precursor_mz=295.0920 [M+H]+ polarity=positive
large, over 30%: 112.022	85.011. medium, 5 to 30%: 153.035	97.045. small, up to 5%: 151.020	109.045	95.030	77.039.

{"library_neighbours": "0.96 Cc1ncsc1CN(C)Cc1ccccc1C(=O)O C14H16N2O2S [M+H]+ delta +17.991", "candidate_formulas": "C12H20FO3PS (-2.6 ppm), C14H15FN2O2S (+3.0 ppm), C12H19ClO6 (-7.8 ppm), C16H16ClFO2 (+8.3 ppm), C9H13F3N6S (-9.3 ppm); 49 CHNOPSFCl formulas within 10 ppm", "formula": "C14H15FN2O2S", "fragments": "153.035 C8H6FO2+, 112.022 C5H6NS+, 97.045 C6H6F+", "diagnostic_ions": "109.045 = fluorobenzyl", "groups": "carboxylic acid, tertiary amine, benzene ring, thiazole, aryl fluoride", "smiles": "c1cc(F)cc(C(=O)O)c1CN(C)Cc1scnc1C", "instrument": "Bruker timsTOF Pro 2", "collision_energy": "60 eV", "ccs": "161.9"}
